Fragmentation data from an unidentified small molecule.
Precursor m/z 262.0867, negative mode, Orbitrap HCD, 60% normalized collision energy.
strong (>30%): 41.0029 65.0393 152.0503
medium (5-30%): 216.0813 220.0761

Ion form [M-H]-; neutral M computed as 262.0867 + 1.0073 = 263.0940.
How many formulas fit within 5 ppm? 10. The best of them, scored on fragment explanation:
C9H17N3O4S 0.0 ppm, 100%
C7H11F2N7O2 -1.0 ppm, 100%
C17H13NO2 -2.5 ppm, 100%
Result: C17H13NO2 (-2.5 ppm, RDBE 12). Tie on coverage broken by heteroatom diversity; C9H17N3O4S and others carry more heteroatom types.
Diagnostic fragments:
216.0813 C16H10N-, loss of CH2O2
152.0503 C11H6N-, loss of C6H6O2
65.0393 C5H5-, loss of C12H7NO2
Result: RV01 | C17H13NO2 | Oc1cc(O)cc(C=Cc2ccnc3ccccc23)c1
The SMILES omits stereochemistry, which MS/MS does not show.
